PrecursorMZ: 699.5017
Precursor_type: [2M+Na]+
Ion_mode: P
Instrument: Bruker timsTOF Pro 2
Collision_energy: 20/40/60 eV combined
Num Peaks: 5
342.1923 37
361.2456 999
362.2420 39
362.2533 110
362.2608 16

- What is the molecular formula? C19H34N2O3
